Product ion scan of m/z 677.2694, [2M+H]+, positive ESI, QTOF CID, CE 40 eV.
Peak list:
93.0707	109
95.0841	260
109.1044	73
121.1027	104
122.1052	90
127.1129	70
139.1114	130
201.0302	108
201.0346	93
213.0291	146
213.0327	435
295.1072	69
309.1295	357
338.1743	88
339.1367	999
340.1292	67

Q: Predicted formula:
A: C16H22N2O4S
Q: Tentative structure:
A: O=C(N)c1cccc(S(=O)(=O)N2CCC3(CCOCC3)C2C)c1
